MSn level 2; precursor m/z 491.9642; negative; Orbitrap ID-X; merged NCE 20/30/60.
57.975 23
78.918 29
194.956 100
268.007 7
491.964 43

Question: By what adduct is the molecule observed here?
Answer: [M-H]-
Question: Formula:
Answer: C22H12BrN3O4S
Question: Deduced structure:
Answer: N=C1SC(=Cc2ccc(-c3ccc4c(c3)C(=O)NC4=O)o2)C(=O)N1c1ccc(Br)cc1
Question: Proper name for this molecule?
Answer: Bioymifi
